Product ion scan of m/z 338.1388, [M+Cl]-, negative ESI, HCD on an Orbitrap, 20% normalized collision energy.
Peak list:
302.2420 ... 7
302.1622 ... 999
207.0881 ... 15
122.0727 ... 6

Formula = C15H21N5O2
Fragments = 302.1622 C15H20N5O2-
Neutral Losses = ClH (hydrogen chloride) to 302.1622
Groups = amide
Smiles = Cc1cc(C)c(C(=O)NCC2CCC(c3n[nH]c(C)n3)O2)[nH]1
Name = 3,5-dimethyl-N-{[(2R,5S)-5-(3-methyl-1H-1,2,4-triazol-5-yl)oxolan-2-yl]methyl}-1H-pyrrole-2-carboxamide
